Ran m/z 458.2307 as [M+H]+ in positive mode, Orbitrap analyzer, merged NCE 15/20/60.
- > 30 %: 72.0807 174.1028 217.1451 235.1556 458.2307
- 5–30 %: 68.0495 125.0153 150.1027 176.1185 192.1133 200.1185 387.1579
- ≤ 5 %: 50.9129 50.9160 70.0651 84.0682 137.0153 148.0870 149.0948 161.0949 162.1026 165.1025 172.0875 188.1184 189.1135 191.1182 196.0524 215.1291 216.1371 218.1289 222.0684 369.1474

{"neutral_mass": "457.2245", "formula": "C24H32ClN5O2", "fragments": "217.1451 C12H17N4+, 174.1028 C10H12N3+, 72.0807 C4H10N+", "smiles": "CC(C)NCC(C(=O)N1CCN(c2ncnc3c2C(C)CC3O)CC1)c1ccc(Cl)cc1", "name": "Ipatasertib"}
